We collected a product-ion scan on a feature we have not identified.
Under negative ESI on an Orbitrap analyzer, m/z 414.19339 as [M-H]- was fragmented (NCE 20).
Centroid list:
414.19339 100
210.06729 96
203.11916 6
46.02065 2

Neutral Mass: 415.2008
Precursor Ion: C24H24N5O2-
Fragments: 210.06729 C12H8N3O-; 203.11916 C12H15N2O-
Formula: C24H25N5O2
Rdbe: 15
Groups: amide, benzene ring, pyridine
Smiles: CC(=O)N1CC(C)(C)c2ccc(NC(=O)c3cccnc3NCc3ccncc3)cc21
